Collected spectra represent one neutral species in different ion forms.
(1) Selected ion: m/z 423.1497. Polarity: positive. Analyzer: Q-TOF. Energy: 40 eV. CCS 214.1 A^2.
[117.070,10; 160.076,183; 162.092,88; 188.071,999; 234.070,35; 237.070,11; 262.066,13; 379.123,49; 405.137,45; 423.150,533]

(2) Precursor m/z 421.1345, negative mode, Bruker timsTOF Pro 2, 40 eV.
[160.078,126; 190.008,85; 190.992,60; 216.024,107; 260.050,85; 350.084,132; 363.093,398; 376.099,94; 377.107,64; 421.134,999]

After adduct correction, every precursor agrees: 422.1424 from 423.1497 as [M+H]+, 422.1418 from 421.1345 as [M-H]-.
Question: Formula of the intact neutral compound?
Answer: C22H22N4O3S
Question: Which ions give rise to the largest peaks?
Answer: from the [M+H]+ precursor, 405.137 C22H21N4O2S+; 379.123 C20H19N4O2S+; 188.071 C11H10NO2+; 162.092 C10H12NO+; 160.076 C10H10NO+
Question: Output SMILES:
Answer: O=C(Nc1ccc2nc(N3CCOCC3)sc2c1)c1cccc(N2CCCC2=O)c1
